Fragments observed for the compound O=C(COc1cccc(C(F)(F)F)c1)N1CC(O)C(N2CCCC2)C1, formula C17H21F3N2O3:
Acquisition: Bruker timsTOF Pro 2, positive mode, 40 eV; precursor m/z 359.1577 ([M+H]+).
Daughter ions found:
mz,intensity,formula
175.0371,100,C8H6F3O+
80.0502,54,
84.0816,43,C5H10N+
315.1322,37,C15H18F3N2O2+
96.0815,25,C6H10N+
145.0262,19,C7H4F3+
137.1078,17,C8H13N2+
97.0891,16,C6H11N+
111.0924,13,C6H11N2+
72.0813,13,C4H10N+
127.0633,13,C6H9NO2+
147.0423,11,C7H6F3+
127.0360,11,
359.1587,11,C17H22F3N2O3+
124.0764,10,
70.0658,10,C4H8N+
155.1180,10,C8H15N2O+
138.1145,9,C8H14N2+
98.0964,9,C6H12N+
111.0676,7,C6H9NO+
